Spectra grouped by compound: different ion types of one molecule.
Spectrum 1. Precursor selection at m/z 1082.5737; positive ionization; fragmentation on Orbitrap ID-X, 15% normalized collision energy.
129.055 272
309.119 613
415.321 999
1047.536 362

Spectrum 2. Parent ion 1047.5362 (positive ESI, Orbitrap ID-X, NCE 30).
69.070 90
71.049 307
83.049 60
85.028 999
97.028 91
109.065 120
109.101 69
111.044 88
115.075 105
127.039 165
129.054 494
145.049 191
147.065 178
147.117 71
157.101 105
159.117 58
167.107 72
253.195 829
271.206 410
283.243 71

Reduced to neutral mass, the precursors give 1064.5399 from 1082.5737 as [M+NH4]+; 1064.5395 from 1047.5362 as [M+H-H2O]+.
FORMULA	C51H84O23
FRAGMENTS	from the [M+H-H2O]+ precursor, 147.065 C6H11O4+; 145.049 C6H9O4+; 129.054 C6H9O3+; 85.028 C4H5O2+; 71.049 C4H7O+
CLASS	Lipids and lipid-like molecules > Steroids and steroid derivatives > Steroidal glycosides
NP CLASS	Terpenoids; Steroids
SMILES	CC(CCC1(O)OC2CC3C4CC=C5CC(OC6OC(CO)C(OC7OC(CO)C(O)C(O)C7O)C(O)C6OC6OC(C)C(O)C(O)C6O)CCC5(C)C4CCC3(C)C2C1C)COC1OC(CO)C(O)C(O)C1O
NAME	Protodeltonin
REPORTED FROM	Balanites aegyptiaca, Trigonella foenum-graecum, Dioscorea sinoparviflora, Dioscorea saxatilis and 4 more
